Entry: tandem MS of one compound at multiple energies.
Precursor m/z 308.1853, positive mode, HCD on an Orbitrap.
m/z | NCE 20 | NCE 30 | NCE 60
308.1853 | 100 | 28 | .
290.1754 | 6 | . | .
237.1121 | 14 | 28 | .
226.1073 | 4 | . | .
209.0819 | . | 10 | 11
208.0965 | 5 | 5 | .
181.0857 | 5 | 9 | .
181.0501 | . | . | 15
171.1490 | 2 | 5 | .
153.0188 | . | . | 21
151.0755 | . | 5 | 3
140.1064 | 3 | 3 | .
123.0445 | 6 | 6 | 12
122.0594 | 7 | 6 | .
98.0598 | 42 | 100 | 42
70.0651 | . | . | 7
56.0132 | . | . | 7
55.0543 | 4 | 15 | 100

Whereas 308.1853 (C17H26NO4+) is the most intense fragment under gentle conditions, 55.0543 (C4H7+) prevails under harsh ones.
Adduct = [M+H]+
Formula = C17H25NO4
Smiles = CCOc1cc(C(=O)N2CCCC2)cc(OCC)c1OCC
